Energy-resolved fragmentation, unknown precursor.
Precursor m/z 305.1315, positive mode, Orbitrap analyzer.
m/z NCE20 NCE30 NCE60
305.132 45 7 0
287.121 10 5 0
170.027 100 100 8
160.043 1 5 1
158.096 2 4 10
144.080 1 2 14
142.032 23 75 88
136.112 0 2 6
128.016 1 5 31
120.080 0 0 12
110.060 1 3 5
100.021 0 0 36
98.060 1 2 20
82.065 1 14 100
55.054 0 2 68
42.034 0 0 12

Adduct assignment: [M+H]+. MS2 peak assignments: 287.121 C16H19N2OS+, 170.027 C7H8NO2S+, 158.096 C11H12N+, 144.080 C10H10N+, 142.032 C6H8NOS+, 128.016 C5H6NOS+, 120.080 C8H10N+, 100.021 C4H6NS+. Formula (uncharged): C16H20N2O2S. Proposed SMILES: CCc1cccc(C)c1NC(=O)CSc1nc(C)c(C)o1.
